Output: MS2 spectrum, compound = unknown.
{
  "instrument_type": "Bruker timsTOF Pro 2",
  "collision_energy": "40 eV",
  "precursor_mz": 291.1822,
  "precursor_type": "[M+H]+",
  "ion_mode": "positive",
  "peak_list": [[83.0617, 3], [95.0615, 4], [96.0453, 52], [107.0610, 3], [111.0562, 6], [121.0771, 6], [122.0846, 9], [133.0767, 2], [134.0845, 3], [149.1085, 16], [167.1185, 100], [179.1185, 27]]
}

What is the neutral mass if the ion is [M+H]+? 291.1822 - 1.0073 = 290.1749 Da.
Within 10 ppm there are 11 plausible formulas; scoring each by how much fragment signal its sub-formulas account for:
C12H23FN4O3 -1.7 ppm, 75%
C15H22N4O2 +2.2 ppm, 100%
C13H27N2O3P -3.5 ppm, 75%
C8H19FN10O +7.5 ppm, 99%
C12H26N4O2S -9.4 ppm, 75%
Parsimony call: C15H22N4O2 (+2.2 ppm, RDBE 7) beats C8H19FN10O, which covers the fragments equally but needs more heteroatom kinds.
Fragment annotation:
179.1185 C10H15N2O+, loss of C5H8N2O
167.1185 C9H15N2O+, loss of C6H8N2O
149.1085 C9H13N2+, loss of C6H10N2O2
122.0846 C7H10N2+, loss of C8H13N2O2
96.0453 C5H6NO+, loss of C10H17N3O
So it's Cc1ncc(CNCC2CCCOC2c2nccn2C)o1, which fits C15H22N4O2.
The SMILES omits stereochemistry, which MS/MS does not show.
